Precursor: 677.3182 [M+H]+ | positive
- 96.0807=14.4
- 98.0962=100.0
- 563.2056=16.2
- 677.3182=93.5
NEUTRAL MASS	676.3097
FORMULA	C35H39F3N8O3
FRAGMENTS	98.0962 C6H12N+, 96.0807 C6H10N+
RDBE	19
SMILES	CCc1cccc(CC)c1NC(=O)c1nn(C)c2c1CCc1cnc(Nc3ccc(C(=O)NC4CCN(C)CC4)cc3OC(F)(F)F)nc1-2
NAME	NMS-P715
INSTRUMENT	Orbitrap ID-X
COLLISION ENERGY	NCE 20
